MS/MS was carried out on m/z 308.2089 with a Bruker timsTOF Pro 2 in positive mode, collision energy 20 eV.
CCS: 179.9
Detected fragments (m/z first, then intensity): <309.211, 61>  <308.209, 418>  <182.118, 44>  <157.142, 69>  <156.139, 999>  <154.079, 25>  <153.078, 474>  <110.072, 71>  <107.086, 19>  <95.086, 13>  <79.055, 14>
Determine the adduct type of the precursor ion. [M+H]+. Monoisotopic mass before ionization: 307.2008. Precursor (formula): C15H26N5O2+. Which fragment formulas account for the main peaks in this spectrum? 182.118 C10H16NO2+; 156.139 C9H18NO+; 153.078 C6H9N4O+; 110.072 C5H8N3+. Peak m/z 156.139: C9H18NO+. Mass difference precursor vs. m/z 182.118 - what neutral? C5H10N4. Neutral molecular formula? C15H25N5O2. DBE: 6. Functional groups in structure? methoxy, urea. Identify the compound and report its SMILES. CCc1nc(CNC(=O)N2CC(COC)(C3CCC3)C2)n[nH]1.
